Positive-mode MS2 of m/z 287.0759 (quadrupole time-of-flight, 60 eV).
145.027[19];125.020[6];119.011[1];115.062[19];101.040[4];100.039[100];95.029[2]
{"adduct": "[M+H]+", "formula": "C11H9F3N4O2", "smiles": "COc1nc(NC(=O)Cc2cc(F)c(F)cc2F)n[nH]1", "name": "N-(5-methoxy-1H-1,2,4-triazol-3-yl)-2-(2,4,5-trifluorophenyl)acetamide"}
